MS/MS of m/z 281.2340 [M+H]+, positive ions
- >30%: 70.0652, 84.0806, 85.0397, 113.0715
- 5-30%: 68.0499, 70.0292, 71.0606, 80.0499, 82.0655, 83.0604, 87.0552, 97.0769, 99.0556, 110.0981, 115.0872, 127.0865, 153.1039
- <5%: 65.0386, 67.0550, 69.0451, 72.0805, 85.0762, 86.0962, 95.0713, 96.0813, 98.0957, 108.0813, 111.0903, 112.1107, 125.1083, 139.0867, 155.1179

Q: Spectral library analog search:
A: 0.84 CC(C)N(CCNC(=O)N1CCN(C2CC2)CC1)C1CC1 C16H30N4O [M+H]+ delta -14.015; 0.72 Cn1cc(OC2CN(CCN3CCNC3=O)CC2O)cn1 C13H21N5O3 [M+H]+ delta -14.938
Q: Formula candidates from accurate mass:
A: C15H28N4O (+1.5 ppm), C12H29FN4O2 (-2.6 ppm), C8H25FN10 (+7.0 ppm)
Q: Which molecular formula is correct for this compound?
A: C15H28N4O
Q: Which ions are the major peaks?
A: 113.0715 C5H9N2O+, 84.0806 C5H10N+, 70.0652 C4H8N+
Q: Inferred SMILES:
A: CCN(CCNC(=O)N1CCN(C2CC2)CC1)C1CC1
Q: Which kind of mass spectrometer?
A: Bruker timsTOF Pro 2
Q: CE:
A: 60 eV
Q: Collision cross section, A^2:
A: 172.2
